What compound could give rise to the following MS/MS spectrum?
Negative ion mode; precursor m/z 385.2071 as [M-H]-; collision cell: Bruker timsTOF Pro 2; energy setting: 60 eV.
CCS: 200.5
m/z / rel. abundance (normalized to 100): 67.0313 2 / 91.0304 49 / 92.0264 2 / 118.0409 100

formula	C21H30N4OS
smiles	CSCCC(NC(=O)C1CCC2CCCCC2C1)c1nnc2ccccn12
name	N-[3-(methylsulfanyl)-1-{[1,2,4]triazolo[4,3-a]pyridin-3-yl}propyl]-decahydronaphthalene-2-carboxamide
